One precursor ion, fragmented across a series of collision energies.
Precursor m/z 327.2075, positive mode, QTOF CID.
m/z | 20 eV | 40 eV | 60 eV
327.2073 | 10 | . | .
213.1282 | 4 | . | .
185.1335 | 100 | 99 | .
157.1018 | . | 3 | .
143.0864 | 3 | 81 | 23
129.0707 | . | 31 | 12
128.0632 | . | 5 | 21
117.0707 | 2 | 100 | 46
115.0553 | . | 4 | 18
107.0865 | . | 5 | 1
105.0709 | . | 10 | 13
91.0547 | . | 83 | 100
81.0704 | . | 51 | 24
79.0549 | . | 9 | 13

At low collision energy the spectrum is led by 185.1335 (C14H17+); at high energy, 91.0547 (C7H7+) takes over.
Question: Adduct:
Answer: [M+H]+
Question: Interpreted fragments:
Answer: 185.1335 C14H17+; 129.0707 C10H9+; 128.0632 C10H8+; 117.0707 C9H9+; 115.0553 C9H7+; 105.0709 C8H9+; 91.0547 C7H7+; 81.0704 C6H9+
Question: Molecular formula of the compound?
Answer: C20H26N2O2
Question: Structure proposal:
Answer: C(=O)(N1CCC(C(N)=O)C1)C1(Cc2ccccc2)CC2CCC1C2
